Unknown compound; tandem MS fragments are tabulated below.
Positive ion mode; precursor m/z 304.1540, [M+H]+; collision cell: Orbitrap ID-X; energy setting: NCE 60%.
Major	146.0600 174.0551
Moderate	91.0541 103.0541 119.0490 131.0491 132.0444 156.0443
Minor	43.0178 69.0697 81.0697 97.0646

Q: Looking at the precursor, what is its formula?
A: C17H22NO4+
Q: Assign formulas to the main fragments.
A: 174.0551 C10H8NO2+, 156.0443 C10H6NO+, 146.0600 C9H8NO+, 132.0444 C8H6NO+, 131.0491 C9H7O+, 119.0490 C8H7O+, 103.0541 C8H7+, 91.0541 C7H7+
Q: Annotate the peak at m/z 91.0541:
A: C7H7+
Q: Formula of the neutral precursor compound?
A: C17H21NO4
Q: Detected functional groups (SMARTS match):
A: amide; methoxy; benzene ring; furan
Q: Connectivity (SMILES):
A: COCc1c(C(=O)NC2(C)CCOCC2)oc2ccccc12
